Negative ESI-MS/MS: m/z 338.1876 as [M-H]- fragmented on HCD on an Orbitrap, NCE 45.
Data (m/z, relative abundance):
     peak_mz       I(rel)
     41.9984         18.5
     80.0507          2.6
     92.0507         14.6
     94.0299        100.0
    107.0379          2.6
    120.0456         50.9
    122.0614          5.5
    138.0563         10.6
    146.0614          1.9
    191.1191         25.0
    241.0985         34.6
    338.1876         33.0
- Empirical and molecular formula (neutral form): C20H25N3O2
- SMILES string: CCc1ccc(NC(=O)c2ccc(=O)n(CCN3CCCC3)c2)cc1
- Name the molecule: N-(4-ETHYLPHENYL)-6-OXO-1-[2-(PYRROLIDIN-1-YL)ETHYL]-1,6-DIHYDROPYRIDINE-3-CARBOXAMIDE
